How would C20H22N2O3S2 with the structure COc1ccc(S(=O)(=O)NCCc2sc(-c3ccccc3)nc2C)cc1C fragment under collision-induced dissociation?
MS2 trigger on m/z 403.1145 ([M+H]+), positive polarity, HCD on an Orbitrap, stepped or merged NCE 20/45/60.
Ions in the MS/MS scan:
Intense (>30%):
149.071 / 189.061 / 202.068 / 403.114
Moderate (5-30%):
65.038 / 91.054 / 95.049 / 99.026 / 109.064 / 119.060 / 137.059 / 139.075 / 185.027 / 188.053
Faint (<5%):
58.995 / 77.038 / 105.044 / 106.041 / 190.069
